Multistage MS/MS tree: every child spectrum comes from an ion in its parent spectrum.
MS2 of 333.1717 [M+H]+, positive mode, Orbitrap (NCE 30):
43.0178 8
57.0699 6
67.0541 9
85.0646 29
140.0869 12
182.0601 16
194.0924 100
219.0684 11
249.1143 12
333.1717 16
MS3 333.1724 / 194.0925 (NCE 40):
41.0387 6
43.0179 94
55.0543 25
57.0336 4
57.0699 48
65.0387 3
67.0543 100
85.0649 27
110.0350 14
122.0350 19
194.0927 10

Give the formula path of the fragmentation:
C17H22FN4O2+, minus C8H10FN gives C9H12N3O2+
FORMULA	C17H21FN4O2
SMILES	CCc1ccc(NC(=O)Nc2cnn(CC3CCCO3)c2)cc1F
